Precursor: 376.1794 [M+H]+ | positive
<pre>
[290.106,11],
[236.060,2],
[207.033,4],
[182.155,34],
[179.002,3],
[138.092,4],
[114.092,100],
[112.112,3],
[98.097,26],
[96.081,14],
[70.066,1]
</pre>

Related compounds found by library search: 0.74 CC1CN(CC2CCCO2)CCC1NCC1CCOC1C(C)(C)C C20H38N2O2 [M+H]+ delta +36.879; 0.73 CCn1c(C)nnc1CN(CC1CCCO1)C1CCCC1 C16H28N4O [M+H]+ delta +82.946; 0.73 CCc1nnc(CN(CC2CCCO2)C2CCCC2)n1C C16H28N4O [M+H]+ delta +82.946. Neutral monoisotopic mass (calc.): 375.1714. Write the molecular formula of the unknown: C20H26ClN3O2. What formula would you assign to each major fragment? 182.155 C11H20NO+; 114.092 C6H12NO+; 98.097 C6H12N+. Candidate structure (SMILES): N#Cc1ccc(NC(=O)CCN2CCC(OC3CCCC3)CC2)cc1Cl. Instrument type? Bruker timsTOF Pro 2. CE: 40 eV. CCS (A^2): 206.7.
